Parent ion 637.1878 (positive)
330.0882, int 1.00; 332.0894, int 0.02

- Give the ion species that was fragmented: [2M+Na]+
- Assigned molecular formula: C14H17N3O3S
- Identify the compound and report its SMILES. Cc1nnc(C2COCCN2C(=O)C(C)c2cccs2)o1
- Instrument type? Bruker timsTOF Pro 2
- CE: stepped 20/40/60 eV
- CCS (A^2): 242.7
